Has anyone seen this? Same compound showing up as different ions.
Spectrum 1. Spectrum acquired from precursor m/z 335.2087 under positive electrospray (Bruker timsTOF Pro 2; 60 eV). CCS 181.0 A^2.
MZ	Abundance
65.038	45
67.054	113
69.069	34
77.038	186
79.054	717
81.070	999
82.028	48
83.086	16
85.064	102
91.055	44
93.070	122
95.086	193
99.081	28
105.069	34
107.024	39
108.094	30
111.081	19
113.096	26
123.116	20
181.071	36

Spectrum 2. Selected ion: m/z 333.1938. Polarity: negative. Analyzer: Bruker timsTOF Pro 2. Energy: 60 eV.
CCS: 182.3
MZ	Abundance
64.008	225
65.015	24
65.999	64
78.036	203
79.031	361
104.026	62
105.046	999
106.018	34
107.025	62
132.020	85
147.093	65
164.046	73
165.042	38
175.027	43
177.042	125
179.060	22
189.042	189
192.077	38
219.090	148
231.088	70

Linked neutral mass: 334.2014 from 335.2087 as [M+H]+; 334.2011 from 333.1938 as [M-H]-
Predicted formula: C17H26N4O3. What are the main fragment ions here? from the [M-H]- precursor, 219.090 C10H11N4O2-; 189.042 C8H5N4O2-; 177.042 C7H5N4O2-; 164.046 C7H6N3O2-; 132.020 C6H2N3O-. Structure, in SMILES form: c1(NC2C(C)C(OC)C2(CC)CC)c(C#N)c(=O)n(C)c(=O)n1C.
